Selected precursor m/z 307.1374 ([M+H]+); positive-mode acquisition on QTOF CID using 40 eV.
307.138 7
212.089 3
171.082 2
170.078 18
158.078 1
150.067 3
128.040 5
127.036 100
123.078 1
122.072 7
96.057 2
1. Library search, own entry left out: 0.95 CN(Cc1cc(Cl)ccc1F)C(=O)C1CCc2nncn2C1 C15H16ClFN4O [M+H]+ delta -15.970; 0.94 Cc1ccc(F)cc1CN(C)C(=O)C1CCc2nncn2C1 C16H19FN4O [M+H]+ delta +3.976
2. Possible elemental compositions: C10H14N10O2 (0.0 ppm), C10H22N6OS2 (+1.5 ppm), C15H16F2N4O (+3.0 ppm); 32 CHNOPSFCl formulas within 10 ppm
3. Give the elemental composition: C15H16F2N4O
4. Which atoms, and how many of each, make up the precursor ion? C15H17F2N4O+
5. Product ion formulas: 212.089 C11H12F2NO+; 170.078 C9H10F2N+; 127.036 C7H5F2+
6. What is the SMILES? CN(Cc1c(F)cccc1F)C(=O)C1CCc2nncn2C1
